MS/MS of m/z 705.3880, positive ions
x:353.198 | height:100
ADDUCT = [2M+H]+
FORMULA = C20H24N4O2
INSTRUMENT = Bruker timsTOF Pro 2
COLLISION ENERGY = 40 eV
CCS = 278.9
